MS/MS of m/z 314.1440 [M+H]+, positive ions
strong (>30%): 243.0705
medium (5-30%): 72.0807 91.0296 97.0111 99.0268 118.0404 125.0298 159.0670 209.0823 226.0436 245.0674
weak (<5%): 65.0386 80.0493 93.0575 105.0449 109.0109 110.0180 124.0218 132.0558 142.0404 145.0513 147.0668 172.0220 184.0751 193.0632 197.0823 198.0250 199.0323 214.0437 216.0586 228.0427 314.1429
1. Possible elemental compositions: C10H18F3N5O3 (+1.8 ppm), C16H19N5S (+1.9 ppm), C13H17F2N5O2 (+5.4 ppm), C12H25ClFN3OS (-7.6 ppm); 33 CHNOPSFCl formulas within 10 ppm
2. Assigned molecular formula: C16H19N5S
3. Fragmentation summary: 243.0705 C12H11N4S+; 226.0436 C12H8N3S+; 159.0670 C8H7N4+; 118.0404 C6H4N3+; 99.0268 C5H7S+
4. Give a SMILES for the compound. N#Cc1ccc(NCC(c2cccs2)N2CCCC2)nc1N
5. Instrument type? Bruker timsTOF Pro 2
6. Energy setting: stepped 20/40/60 eV
7. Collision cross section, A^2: 172.6
